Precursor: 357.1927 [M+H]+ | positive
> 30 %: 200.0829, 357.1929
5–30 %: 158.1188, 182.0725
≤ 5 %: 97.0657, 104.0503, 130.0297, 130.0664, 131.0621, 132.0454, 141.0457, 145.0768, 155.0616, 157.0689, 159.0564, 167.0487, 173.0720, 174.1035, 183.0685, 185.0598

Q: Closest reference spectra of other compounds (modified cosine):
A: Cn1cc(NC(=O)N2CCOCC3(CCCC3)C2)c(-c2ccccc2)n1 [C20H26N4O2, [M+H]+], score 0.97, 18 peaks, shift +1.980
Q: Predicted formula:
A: C19H24N4O3
Q: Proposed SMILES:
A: Cn1cc(NC(=O)N2CCOC3(CCOCC3)C2)c(-c2ccccc2)n1
Q: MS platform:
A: Bruker timsTOF Pro 2
Q: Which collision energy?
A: 20/40/60 eV combined
Q: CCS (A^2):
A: 191.1
